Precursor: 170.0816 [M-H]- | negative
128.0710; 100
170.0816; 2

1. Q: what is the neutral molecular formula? C8H13NO3
2. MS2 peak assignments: 128.0710 C6H10NO2-
3. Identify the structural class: Carboxylic acids and derivatives
4. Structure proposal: CC(=O)N1CCCCC1C(=O)O
5. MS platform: Orbitrap ID-X
6. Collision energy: NCE 30%
